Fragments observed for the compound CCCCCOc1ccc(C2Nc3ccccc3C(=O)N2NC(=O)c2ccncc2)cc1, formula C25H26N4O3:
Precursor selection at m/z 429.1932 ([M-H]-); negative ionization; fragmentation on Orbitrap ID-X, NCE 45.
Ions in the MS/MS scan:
145.040:100 222.055:78 162.030:66 223.063:49 121.040:46 136.051:45 41.998:42 236.058:40 265.072:35 237.066:35 134.048:35 310.155:25 118.040:25 118.029:25 122.024:24 307.144:22
